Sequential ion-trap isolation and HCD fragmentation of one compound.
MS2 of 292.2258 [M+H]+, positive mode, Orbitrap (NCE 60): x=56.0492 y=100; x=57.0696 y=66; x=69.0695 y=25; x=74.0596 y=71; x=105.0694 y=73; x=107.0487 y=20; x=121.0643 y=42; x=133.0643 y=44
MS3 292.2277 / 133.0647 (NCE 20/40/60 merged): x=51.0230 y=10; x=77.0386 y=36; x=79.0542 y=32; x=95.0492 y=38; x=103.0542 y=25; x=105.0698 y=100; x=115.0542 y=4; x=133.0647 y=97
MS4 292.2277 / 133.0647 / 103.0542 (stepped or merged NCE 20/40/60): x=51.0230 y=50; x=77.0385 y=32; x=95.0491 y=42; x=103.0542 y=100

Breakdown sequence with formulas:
C18H30NO2+, minus C9H21NO gives C9H9O+, minus CH2O gives C8H7+
Q: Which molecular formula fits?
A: C18H29NO2
Q: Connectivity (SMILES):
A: c1(OCC(O)CNC(C)(C)C)ccccc1C1CCCC1
Q: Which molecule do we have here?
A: penbutolol
